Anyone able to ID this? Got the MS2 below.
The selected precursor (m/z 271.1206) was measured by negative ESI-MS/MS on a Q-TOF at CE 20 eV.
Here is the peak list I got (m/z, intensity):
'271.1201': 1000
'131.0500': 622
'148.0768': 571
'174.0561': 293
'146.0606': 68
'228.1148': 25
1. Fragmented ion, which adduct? [M-H]-
2. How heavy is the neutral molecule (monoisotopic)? 272.1273
3. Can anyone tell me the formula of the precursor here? C14H15N4O2-
4. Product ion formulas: 174.0561 C10H8NO2-; 148.0768 C9H10NO-; 146.0606 C9H8NO-; 131.0500 C9H7O-
5. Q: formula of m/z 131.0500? C9H7O-
6. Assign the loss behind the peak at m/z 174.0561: C4H7N3
7. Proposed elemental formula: C14H16N4O2
8. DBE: 9
9. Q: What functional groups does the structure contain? phenol, urea, benzene ring, pyrazole
10. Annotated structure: Cn1cc(NC(=O)NC2CCc3c(O)cccc32)cn1
